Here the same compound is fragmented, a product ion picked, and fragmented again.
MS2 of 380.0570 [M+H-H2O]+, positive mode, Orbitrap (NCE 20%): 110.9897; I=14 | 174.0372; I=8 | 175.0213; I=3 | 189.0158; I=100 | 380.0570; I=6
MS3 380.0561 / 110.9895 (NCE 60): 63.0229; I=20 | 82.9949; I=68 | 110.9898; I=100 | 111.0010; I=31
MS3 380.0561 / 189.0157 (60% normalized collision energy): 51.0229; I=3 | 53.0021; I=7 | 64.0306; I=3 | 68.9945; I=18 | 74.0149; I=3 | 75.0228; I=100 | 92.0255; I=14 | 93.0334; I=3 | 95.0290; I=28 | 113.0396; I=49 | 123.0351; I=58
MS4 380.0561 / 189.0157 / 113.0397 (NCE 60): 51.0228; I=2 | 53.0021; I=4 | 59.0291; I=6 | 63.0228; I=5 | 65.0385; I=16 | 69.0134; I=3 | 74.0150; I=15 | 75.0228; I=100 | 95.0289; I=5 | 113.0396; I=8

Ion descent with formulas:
C18H13F3NO3S+, minus C10H9NOS gives C8H4F3O2+
Question: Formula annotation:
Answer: C18H14F3NO4S
Question: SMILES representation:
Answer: O=C(NCC(O)c1ccc(-c2cccs2)o1)c1ccc(OC(F)(F)F)cc1
